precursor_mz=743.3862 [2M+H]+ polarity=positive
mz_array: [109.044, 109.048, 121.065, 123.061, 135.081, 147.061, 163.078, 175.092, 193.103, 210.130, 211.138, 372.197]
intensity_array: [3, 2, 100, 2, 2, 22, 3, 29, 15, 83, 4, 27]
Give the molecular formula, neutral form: C22H26FNO3
Product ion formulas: 372.197 C22H27FNO3+; 175.092 C12H12F+; 109.044 C7H6F+
Which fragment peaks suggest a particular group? 109.044 = fluorobenzyl
How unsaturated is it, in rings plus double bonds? 10
Structure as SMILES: COc1ccc(CCC(=O)NCC2(c3cccc(F)c3)CCOCC2)cc1
Instrument: Bruker timsTOF Pro 2
Which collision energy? 60 eV
Collision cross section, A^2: 274.8
